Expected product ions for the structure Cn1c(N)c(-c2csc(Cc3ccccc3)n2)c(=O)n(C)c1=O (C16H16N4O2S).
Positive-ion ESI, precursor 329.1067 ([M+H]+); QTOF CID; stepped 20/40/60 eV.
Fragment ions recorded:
x=91.055; abundance=368; id=C7H7+
x=111.056; abundance=56; id=C5H7N2O+
x=121.040; abundance=81; id=C6H5N2O+
x=122.048; abundance=81; id=C6H6N2O+
x=127.033; abundance=78
x=135.027; abundance=91
x=168.078; abundance=85
x=179.070; abundance=82
x=195.088; abundance=110
x=212.050; abundance=164
x=295.120; abundance=141
x=329.107; abundance=1000; id=C16H17N4O2S+
Collision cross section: 174.5
